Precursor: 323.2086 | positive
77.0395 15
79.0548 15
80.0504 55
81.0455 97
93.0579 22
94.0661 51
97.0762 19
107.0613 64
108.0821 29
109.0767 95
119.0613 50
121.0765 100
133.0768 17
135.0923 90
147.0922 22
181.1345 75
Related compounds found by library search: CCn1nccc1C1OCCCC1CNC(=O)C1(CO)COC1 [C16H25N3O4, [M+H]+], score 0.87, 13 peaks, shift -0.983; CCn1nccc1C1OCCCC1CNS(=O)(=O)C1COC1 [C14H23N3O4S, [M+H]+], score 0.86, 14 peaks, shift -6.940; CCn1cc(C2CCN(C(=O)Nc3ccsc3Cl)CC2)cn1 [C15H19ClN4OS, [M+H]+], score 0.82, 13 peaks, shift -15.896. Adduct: [M+H]+. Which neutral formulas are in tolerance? C14H31N2O4P (-2.5 ppm), C16H26N4O3 (+2.6 ppm), C14H23FN8 (-5.1 ppm), C13H30N4O3S (-7.9 ppm); 17 CHNOPSFCl formulas within 10 ppm. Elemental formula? C16H26N4O3. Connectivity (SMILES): CCn1nccc1C1OCCCC1CNC(=O)NC1CCOC1. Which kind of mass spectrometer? Bruker timsTOF Pro 2. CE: 60 eV. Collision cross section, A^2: 169.7.
